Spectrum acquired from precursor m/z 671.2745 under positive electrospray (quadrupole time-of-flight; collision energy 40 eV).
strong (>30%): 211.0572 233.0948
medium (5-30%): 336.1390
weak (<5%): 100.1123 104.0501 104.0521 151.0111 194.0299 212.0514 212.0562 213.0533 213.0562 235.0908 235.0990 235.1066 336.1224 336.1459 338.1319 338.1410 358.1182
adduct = [2M+H]+
formula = C13H25N3O3S2
fragments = 233.0948 C9H17N2O3S+; 104.0521 C4H10NS+
smiles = O=C(NCCS(=O)(=O)N1CCSCC1)NC1CCCCC1
